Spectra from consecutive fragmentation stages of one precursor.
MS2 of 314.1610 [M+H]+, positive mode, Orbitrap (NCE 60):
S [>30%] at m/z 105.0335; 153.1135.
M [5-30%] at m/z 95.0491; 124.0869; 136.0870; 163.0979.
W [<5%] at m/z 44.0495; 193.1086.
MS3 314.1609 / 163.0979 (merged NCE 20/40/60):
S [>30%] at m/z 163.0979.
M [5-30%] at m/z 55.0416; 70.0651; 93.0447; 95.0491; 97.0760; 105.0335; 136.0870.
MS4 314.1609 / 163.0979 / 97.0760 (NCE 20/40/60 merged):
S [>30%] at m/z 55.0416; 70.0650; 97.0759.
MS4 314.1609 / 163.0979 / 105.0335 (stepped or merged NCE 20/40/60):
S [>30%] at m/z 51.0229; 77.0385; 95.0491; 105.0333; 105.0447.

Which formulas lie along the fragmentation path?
C16H20N5O2+, minus C8H9NO2 gives C8H11N4+
What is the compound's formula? C16H19N5O2
Translate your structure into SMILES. CN(C)c1ccnc(CNC(=O)CNC(=O)c2ccccc2)n1
